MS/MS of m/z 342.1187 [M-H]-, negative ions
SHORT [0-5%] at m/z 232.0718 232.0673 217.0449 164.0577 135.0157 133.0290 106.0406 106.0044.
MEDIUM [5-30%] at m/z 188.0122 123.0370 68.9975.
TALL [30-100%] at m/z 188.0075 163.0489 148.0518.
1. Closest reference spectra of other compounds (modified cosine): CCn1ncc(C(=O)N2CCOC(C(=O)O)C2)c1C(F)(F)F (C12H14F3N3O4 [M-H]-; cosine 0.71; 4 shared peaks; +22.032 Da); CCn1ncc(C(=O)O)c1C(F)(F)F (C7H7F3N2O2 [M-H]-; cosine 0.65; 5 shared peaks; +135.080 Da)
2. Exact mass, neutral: 343.1256
3. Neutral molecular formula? C14H16F3N5O2
4. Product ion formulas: 188.0075 C6HF3N3O-, 163.0489 C6H6F3N2-, 148.0518 C7H6N3O-
5. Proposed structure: CCn1cc(C(=O)NC2CC(O)C2n2cccn2)c(C(F)(F)F)n1
6. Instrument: Bruker timsTOF Pro 2
7. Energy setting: 40 eV
8. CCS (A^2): 175.7
